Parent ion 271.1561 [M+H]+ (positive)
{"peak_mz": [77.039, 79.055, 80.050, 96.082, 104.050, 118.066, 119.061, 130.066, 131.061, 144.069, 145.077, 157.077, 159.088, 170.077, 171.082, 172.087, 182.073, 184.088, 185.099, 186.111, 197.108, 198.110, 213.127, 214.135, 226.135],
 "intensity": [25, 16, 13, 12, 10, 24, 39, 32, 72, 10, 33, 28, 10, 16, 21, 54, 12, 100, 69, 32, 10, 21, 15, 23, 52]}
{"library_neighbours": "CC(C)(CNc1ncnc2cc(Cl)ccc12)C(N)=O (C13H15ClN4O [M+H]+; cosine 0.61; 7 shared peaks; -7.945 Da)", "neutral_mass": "270.1481", "candidate_formulas": "C15H18N4O (+2.8 ppm), C11H23FO6 (+3.5 ppm), C14H23ClN2O (-4.0 ppm), C12H22N4OS (-9.7 ppm); 16 CHNOPSFCl formulas within 10 ppm", "formula": "C15H18N4O", "precursor_ion": "C15H19N4O+", "fragments": "226.135 C14H16N3+, 184.088 C11H10N3+, 172.087 C10H10N3+, 131.061 C8H7N2+, 119.061 C7H7N2+", "diagnostic_ions": "77.039 = phenyl", "smiles": "NCC(=O)Nc1ccc(-c2ncc3n2CCCC3)cc1", "instrument": "Bruker timsTOF Pro 2", "collision_energy": "60 eV", "ccs": "168.5"}
